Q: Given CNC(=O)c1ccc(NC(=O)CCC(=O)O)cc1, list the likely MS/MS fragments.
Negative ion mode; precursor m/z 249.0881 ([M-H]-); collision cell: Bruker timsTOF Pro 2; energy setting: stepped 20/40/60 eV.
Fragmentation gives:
+++, over 30%: [149.072 92.051]
++, 5 to 30%: [205.098 99.009]
+, up to 5%: [231.077 249.088 117.045 148.077]
Ion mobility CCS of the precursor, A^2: 162.0
